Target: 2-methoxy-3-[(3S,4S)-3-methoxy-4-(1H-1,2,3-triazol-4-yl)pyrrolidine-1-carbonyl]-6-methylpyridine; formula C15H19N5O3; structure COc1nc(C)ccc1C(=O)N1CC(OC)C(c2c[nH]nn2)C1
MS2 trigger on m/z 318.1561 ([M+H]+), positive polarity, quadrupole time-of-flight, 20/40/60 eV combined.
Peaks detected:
strong (>30%): 150.0555 [C8H8NO2+]
medium (5-30%): 92.0502 [C6H6N+] 120.0449 [C7H6NO+] 136.0400 [C7H6NO2+] 318.1565 [C15H20N5O3+]
weak (<5%): 94.0655 [C6H8N+]
